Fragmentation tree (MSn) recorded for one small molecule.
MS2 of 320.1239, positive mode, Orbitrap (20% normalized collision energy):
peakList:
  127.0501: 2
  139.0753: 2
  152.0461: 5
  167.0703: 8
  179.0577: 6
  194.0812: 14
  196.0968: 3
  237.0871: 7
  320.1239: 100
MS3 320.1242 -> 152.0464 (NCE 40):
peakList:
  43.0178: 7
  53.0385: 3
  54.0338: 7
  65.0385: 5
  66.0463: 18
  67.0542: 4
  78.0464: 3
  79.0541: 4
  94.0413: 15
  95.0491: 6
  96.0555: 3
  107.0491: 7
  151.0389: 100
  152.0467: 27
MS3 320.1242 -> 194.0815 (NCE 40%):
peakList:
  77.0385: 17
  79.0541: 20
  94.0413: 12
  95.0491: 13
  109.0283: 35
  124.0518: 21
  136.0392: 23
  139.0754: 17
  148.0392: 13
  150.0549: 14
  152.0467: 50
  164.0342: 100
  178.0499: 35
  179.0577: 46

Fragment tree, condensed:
C15H18N3O5+ -(C9H12O3)-> C6H6N3O2+
C15H18N3O5+ -(C5H6N2O2)-> C10H12NO3+
Precursor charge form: [M+H]+. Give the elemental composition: C15H17N3O5. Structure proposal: O(C)c1cc(OC)c(OC)cc1C=NNC(=O)c1cc(C)on1.
